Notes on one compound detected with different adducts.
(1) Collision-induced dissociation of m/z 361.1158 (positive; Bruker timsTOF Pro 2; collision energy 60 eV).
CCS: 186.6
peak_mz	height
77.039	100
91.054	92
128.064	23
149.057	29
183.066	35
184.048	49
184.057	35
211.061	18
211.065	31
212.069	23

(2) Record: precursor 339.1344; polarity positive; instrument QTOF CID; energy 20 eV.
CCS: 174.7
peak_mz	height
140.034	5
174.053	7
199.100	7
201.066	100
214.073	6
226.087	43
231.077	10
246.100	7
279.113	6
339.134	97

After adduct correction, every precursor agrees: 338.1266 from 361.1158 as [M+Na]+; 338.1271 from 339.1344 as [M+H]+.
Formula: C19H18N2O4
Fragments: from the [M+H]+ precursor, 246.100 C13H14N2O3+, 231.077 C12H11N2O3+, 226.087 C14H12NO2+, 201.066 C11H9N2O2+, 199.100 C13H13NO+
Smiles: COCc1cc(C(=O)N(C)c2ccccc2Oc2ccccc2)no1
